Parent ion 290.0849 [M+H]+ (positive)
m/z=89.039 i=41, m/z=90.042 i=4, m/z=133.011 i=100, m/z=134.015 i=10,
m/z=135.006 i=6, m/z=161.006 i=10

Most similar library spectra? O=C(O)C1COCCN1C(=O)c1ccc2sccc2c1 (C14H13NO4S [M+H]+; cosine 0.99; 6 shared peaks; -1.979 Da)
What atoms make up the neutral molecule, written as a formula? C15H15NO3S
Top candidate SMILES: O=C(NC1(C(=O)O)CCCC1)c1ccc2sccc2c1
MS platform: Bruker timsTOF Pro 2
Collision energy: 60 eV
Collision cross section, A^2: 164.9
